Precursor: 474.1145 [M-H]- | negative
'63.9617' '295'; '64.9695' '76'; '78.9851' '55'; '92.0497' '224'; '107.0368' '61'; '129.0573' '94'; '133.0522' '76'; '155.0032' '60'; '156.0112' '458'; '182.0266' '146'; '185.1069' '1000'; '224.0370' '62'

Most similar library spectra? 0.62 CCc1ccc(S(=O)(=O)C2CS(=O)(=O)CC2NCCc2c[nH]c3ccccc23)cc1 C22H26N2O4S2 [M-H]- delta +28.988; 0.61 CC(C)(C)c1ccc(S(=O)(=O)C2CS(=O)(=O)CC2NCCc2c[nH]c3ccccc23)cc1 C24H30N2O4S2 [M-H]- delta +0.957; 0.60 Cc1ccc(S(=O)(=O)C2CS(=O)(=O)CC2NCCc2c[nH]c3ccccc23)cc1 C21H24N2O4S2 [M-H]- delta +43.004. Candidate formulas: C18H29F3NO4PS2 (-2.1 ppm), C25H21N3O5S (+3.3 ppm), C14H25F3N7O2PS2 (+3.6 ppm), C22H25N3O5S2 (-3.8 ppm); 175 CHNOPSFCl formulas within 5 ppm. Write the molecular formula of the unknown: C22H25N3O5S2. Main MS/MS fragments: 185.1069 C12H13N2-, 182.0266 C8H8NO2S-, 156.0112 C6H6NO2S-, 133.0522 C8H7NO-, 129.0573 C9H7N-, 92.0497 C6H6N-, 64.9695 HO2S-, 63.9617 O2S-. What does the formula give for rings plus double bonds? 12. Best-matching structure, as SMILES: CC(=O)Nc1ccc(S(=O)(=O)C2CS(=O)(=O)CC2NCCc2c[nH]c3ccccc23)cc1. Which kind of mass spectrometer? Orbitrap ID-X. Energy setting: NCE 60.
